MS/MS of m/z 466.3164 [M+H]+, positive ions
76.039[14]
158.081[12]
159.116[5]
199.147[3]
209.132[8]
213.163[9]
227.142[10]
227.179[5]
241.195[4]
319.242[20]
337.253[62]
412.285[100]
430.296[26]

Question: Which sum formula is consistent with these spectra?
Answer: C26H43NO6
Question: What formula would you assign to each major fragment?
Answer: 430.296 C26H40NO4+, 412.285 C26H38NO3+, 337.253 C24H33O+, 158.081 C7H12NO3+, 76.039 C2H6NO2+
Question: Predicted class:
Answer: Bile acids, alcohols and derivatives
Question: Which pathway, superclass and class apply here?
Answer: Terpenoids > Steroids > Cholane steroids
Question: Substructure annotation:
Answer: carboxylic acid; amide; alcohol; steroid-type tetracycle
Question: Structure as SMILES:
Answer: CC(CCC(=O)NCC(=O)O)C1CCC2C3C(O)CC4CC(O)CCC4(C)C3CC(O)C12C
Question: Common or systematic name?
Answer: Glycocholic acid
Question: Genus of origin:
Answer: Homo
Question: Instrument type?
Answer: Orbitrap ID-X
Question: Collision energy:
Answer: NCE 20%
